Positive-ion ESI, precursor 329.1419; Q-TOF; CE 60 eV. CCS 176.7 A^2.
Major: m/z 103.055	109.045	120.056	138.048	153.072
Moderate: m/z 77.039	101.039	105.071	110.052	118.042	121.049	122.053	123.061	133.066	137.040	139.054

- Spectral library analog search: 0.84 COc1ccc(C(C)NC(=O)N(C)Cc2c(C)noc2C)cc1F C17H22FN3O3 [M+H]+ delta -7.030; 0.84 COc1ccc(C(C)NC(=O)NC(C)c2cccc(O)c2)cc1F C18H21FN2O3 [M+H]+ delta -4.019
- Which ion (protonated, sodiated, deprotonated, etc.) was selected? [M+H]+
- Neutral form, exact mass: 328.1336
- Which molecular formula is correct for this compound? C17H17FN4O2
- Formula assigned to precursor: C17H18FN4O2+
- What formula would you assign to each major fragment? 153.072 C9H10FO+, 137.040 C8H6FO+, 123.061 C8H8F+, 109.045 C7H6F+
- Marker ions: 109.045 = fluorobenzyl
- Any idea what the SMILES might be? COc1ccc(C(C)NC(=O)Cn2nnc3ccccc32)cc1F
- Name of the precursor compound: 2-(1H-1,2,3-benzotriazol-1-yl)-N-[1-(3-fluoro-4-methoxyphenyl)ethyl]acetamide
